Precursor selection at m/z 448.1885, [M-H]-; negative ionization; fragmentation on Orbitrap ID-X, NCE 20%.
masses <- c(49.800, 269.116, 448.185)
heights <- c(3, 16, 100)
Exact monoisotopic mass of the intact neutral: 449.1951. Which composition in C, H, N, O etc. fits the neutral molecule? C25H27N3O5. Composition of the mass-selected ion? C25H26N3O5-. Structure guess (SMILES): CCCOc1ccc(C(O)=C2C(=O)C(=O)N(CCCn3ccnc3)C2c2ccc(C)o2)cc1.
